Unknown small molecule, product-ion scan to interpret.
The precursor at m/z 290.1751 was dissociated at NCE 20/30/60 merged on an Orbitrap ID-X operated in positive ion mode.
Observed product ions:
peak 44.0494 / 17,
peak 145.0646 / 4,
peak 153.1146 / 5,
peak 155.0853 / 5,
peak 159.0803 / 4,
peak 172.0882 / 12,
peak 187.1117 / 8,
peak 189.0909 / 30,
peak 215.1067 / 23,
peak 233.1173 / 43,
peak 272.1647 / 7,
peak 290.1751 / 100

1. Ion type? [M+H]+
2. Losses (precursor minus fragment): H2O (water) to 272.1647
3. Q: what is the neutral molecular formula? C17H23NO3
4. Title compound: Lycoramine
5. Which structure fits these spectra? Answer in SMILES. COc1ccc2c3c1OC1CC(O)CCC31CCN(C)C2
6. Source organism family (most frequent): Amaryllidaceae
